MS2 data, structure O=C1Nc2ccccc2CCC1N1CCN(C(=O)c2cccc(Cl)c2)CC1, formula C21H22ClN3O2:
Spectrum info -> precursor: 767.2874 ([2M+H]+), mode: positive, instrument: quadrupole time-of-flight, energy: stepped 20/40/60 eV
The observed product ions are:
384.1482 (100), 132.0820 (16), 228.1519 (3), 106.0649 (2), 225.0792 (2)
Ion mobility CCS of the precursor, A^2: 282.0
